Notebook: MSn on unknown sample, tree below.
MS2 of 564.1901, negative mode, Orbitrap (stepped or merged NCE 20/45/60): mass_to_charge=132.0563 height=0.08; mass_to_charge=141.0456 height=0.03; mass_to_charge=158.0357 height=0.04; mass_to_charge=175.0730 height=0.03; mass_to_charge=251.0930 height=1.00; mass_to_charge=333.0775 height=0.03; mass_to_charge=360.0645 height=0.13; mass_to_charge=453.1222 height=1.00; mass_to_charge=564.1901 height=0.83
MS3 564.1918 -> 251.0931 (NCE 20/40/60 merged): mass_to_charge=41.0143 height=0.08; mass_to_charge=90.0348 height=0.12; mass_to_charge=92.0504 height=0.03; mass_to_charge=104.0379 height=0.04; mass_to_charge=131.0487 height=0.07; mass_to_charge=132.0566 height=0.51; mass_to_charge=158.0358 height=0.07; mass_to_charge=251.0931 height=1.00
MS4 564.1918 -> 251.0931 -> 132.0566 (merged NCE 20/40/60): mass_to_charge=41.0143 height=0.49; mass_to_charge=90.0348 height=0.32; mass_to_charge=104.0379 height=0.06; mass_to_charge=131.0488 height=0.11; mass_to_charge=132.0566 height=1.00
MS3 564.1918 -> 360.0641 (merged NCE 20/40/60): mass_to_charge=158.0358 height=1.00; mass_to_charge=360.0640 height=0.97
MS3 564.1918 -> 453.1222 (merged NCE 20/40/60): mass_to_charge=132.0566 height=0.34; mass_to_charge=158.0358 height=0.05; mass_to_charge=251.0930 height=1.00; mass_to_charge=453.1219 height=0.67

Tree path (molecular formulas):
C31H27ClN7O2- -(C6H9NO)-> C25H18ClN6O-
Adduct: [M-H]-
Formula: C31H28ClN7O2
Smiles: CN(C)CC=CC(=O)Nc1ccc(C(=O)Nc2cccc(Nc3ncc(Cl)c(-c4c[nH]c5ccccc45)n3)c2)cc1
Name: THZ1
